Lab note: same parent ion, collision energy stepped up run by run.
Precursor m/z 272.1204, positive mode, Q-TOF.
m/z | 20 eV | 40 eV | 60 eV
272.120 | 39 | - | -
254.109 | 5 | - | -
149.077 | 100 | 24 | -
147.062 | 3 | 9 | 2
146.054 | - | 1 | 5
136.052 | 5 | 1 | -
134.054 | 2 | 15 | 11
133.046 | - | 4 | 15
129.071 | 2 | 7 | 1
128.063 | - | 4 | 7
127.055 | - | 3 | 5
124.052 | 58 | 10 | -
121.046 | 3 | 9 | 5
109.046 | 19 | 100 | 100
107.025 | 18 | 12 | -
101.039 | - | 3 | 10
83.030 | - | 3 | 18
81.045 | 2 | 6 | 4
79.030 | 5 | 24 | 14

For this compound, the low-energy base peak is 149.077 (C10H10F+) and the high-energy base peak is 109.046 (C7H6F+).
Q: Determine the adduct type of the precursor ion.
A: [M+H]+
Q: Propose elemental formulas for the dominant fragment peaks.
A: 149.077 C10H10F+; 134.054 C9H7F+; 133.046 C9H6F+; 124.052 C5H6N3O+; 109.046 C7H6F+; 107.025 C5H3N2O+
Q: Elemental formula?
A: C15H14FN3O
Q: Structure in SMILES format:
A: O=C(NCC1(c2ccc(F)cc2)CC1)c1cnccn1
